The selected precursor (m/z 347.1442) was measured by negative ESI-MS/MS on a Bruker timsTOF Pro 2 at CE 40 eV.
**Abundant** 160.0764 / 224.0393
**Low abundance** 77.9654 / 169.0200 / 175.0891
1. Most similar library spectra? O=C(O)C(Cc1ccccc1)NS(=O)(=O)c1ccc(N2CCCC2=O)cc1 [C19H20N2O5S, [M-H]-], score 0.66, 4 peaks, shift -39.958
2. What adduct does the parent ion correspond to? [M-H]-
3. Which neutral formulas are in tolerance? C18H24N2O3S (+2.0 ppm), C18H24F4S (-5.8 ppm), C11H27ClFN4O3P (+6.2 ppm); 67 CHNOPSFCl formulas within 10 ppm
4. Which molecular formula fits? C18H24N2O3S
5. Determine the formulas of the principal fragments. 224.0393 C10H10NO3S-, 169.0200 C7H7NO2S-, 160.0764 C10H10NO-, 77.9654 NO2S-
6. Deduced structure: c1cc(S(=O)(=O)NCCC2=CCCCC2)cc2c1N(C(C)=O)CC2
7. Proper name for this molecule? 1-acetyl-N-[2-(cyclohex-1-en-1-yl)ethyl]-2,3-dihydro-1H-indole-5-sulfonamide
